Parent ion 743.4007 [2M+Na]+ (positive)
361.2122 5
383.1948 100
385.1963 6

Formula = C20H28N2O4
Fragments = 383.1948 C20H28N2NaO4+
Rdbe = 8
Instrument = Bruker timsTOF Pro 2
Collision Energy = 40 eV
Ccs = 265.2
